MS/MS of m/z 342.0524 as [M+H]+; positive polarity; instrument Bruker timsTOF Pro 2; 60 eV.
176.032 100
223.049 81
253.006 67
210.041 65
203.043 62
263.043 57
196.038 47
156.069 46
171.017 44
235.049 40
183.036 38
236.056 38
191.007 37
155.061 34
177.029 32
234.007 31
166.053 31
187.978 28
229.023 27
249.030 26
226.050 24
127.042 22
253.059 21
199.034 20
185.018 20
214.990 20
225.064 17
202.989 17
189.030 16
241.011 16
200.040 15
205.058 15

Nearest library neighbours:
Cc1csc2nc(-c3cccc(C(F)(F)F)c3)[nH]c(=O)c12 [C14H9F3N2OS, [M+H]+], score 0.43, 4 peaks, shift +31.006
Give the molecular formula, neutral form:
C14H10F3N3O2S
Fragment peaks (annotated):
253.006 C13H5N2O2S+; 223.049 C11H6F3N2+; 196.038 C10H5F3N+
Please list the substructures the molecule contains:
amide, nitrile, thioether, pyridine, furan, trifluoromethyl
Best-matching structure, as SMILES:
Cc1ccc(-c2cc(C(F)(F)F)c(C#N)c(SCC(N)=O)n2)o1
